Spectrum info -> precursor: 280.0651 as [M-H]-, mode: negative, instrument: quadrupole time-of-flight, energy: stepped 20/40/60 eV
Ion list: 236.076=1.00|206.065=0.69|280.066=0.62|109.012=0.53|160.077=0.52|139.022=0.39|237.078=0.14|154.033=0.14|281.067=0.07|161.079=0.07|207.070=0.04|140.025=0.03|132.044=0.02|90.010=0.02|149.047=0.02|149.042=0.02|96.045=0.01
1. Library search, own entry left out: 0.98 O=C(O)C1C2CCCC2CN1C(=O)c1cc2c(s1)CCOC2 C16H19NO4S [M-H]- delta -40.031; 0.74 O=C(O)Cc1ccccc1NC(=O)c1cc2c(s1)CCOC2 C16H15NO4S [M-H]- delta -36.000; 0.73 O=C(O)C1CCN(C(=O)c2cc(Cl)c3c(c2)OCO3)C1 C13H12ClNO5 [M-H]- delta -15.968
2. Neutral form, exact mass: 281.0722
3. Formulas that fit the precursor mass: C13H15NO4S (+0.7 ppm), C13H13ClFN3O (-2.6 ppm), C8H10F3N5O3 (-4.3 ppm), C7H16N5O3PS (+4.4 ppm), C9H15NO9 (-8.2 ppm); 31 CHNOPSFCl formulas within 10 ppm
4. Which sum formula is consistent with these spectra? C13H15NO4S
5. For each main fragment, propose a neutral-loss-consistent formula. 236.076 C12H14NO2S-; 206.065 C11H12NOS-; 154.033 C7H8NOS-; 139.022 C7H7OS-; 109.012 C6H5S-
6. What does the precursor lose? CO2 (carbon dioxide) to 236.076
7. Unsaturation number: 7
8. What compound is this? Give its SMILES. O=C(O)C1CCCN1C(=O)c1cc2c(s1)CCOC2
